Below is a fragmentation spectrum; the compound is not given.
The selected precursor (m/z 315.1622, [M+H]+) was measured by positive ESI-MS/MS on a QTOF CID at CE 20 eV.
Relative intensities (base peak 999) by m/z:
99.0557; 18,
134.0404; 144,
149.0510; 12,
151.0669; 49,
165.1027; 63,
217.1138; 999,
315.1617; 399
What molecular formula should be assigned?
C17H19FN4O
Canonical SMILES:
Cn1cc(OC2CCCC2NCc2ccc(C#N)cc2F)cn1
Record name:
3-fluoro-4-({[(1S,2R)-2-[(1-methyl-1H-pyrazol-4-yl)oxy]cyclopentyl]amino}methyl)benzonitrile
